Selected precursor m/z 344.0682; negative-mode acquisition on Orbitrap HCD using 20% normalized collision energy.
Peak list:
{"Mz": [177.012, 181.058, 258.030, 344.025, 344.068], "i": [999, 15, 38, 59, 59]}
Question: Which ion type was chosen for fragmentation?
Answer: [M-H]-
Question: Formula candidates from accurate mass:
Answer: C14H14F3N3O2S (-1.2 ppm), C12H8F5N7 (-1.9 ppm), C9H17F6N3S2 (-3.9 ppm), C10H17ClFN3O7 (+4.6 ppm); 46 CHNOPSFCl formulas within 5 ppm
Question: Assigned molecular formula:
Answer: C14H14F3N3O2S
Question: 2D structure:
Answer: CC(Cn1nc(-c2cccs2)ccc1=O)C(=O)NCC(F)(F)F
